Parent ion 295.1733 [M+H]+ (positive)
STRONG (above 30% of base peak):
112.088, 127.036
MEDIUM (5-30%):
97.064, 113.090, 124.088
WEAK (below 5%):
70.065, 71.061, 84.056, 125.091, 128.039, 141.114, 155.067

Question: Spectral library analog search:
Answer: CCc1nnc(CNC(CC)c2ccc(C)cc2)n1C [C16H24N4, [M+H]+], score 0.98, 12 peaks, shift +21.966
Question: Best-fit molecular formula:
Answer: C15H20F2N4
Question: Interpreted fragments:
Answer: 127.036 C7H5F2+; 124.088 C6H10N3+; 112.088 C5H10N3+
Question: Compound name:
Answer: [1-(2,5-difluorophenyl)propyl][(5-ethyl-4-methyl-4H-1,2,4-triazol-3-yl)methyl]amine
Question: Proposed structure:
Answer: CCc1nnc(CNC(CC)c2cc(F)ccc2F)n1C
Question: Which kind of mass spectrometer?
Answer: Bruker timsTOF Pro 2
Question: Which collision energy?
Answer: 40 eV
Question: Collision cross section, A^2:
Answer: 164.1
